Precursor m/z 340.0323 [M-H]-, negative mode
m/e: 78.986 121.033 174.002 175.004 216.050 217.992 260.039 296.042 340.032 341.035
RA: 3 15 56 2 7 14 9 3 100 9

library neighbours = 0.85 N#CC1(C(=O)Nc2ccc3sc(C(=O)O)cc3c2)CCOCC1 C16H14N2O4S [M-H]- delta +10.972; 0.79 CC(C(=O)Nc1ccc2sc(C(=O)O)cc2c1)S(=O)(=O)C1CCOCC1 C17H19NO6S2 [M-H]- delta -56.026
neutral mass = 341.0392
formula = C14H15NO5S2
fragments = 260.039 C13H10NO3S-, 217.992 C10H4NO3S-, 216.050 C12H10NOS-, 174.002 C9H4NOS-, 121.033 C4H9O2S-, 78.986 CH3O2S-
rdbe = 8
smiles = CC(C)(C(=O)Nc1ccc2sc(C(=O)O)cc2c1)S(C)(=O)=O
instrument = Bruker timsTOF Pro 2
collision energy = 20 eV
ccs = 179.3
